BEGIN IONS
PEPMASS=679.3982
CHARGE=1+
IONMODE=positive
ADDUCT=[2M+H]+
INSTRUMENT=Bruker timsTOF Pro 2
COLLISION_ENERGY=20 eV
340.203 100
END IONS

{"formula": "C20H25N3O2", "fragments": "340.203 C20H26N3O2+", "rdbe": "10"}
